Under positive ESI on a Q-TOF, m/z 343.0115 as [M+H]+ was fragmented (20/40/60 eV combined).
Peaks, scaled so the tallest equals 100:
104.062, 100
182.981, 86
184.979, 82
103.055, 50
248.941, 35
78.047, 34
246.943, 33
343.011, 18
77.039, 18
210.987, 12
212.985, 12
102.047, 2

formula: C13H15BrN2O2S
smiles: Cc1cc(C)n(S(=O)(=O)c2cc(C)c(Br)cc2C)n1
name: 1-(4-bromo-2,5-dimethylbenzenesulfonyl)-3,5-dimethyl-1H-pyrazole
